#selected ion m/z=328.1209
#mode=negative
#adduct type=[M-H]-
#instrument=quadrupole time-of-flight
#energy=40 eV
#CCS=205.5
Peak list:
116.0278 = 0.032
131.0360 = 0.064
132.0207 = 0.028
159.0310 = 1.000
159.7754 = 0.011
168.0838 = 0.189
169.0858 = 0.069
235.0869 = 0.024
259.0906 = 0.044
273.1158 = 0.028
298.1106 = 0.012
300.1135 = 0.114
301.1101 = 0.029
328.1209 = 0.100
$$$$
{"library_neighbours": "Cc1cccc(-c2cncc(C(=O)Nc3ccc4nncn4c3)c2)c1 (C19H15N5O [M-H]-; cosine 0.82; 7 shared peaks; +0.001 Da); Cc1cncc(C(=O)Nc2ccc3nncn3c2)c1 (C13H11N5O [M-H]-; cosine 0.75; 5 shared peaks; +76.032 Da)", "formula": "C19H15N5O", "fragments": "168.0838 C12H10N-, 159.0310 C7H3N4O-, 131.0360 C6H3N4-", "groups": "amide, benzene ring, pyridine, pyrazole", "smiles": "Cc1ccc(-c2cncc(C(=O)Nc3cnc4[nH]ncc4c3)c2)cc1"}
